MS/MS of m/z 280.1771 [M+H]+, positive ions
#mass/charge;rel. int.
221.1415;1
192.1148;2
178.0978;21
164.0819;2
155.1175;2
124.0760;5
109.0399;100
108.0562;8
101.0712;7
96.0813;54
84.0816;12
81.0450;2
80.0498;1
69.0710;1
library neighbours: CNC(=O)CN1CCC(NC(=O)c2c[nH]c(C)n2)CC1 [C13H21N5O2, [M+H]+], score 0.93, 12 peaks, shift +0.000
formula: C13H21N5O2
fragments: 178.0978 C9H12N3O+, 109.0399 C5H5N2O+, 108.0562 C5H6N3+, 96.0813 C6H10N+, 84.0816 C5H10N+
smiles: N(C)C(=O)CN1CCC(NC(=O)c2cn(C)cn2)CC1
name: 1-methyl-N-{1-[(methylcarbamoyl)methyl]piperidin-4-yl}-1H-imidazole-4-carboxamide
instrument: Bruker timsTOF Pro 2
collision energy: 40 eV
ccs: 167.7
